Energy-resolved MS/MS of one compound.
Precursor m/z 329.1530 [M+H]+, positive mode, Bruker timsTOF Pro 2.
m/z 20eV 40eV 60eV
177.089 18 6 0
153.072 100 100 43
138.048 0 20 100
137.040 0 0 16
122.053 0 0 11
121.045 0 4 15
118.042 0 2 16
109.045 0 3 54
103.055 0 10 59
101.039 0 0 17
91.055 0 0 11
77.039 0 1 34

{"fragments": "153.072 C9H10FO+, 137.040 C8H6FO+, 122.053 C8H7F+, 121.045 C8H6F+, 109.045 C7H6F+, 103.055 C8H7+, 101.039 C8H5+, 91.055 C7H7+", "formula": "C16H17FN6O", "smiles": "c1ccn(-c2ncnc(NC(C)c3ccc(OC)c(F)c3)c2N)n1"}
